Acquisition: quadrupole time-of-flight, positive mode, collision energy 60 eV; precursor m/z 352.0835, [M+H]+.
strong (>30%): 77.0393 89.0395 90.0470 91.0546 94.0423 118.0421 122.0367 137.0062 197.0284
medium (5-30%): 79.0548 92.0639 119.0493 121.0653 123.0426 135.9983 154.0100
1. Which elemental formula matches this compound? C14H16F3NO4S
2. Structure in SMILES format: Cc1ccc(C(=O)N2CCC(O)(C(F)(F)F)C2)cc1S(C)(=O)=O
3. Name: 1-(3-methanesulfonyl-4-methylbenzoyl)-3-(trifluoromethyl)pyrrolidin-3-ol
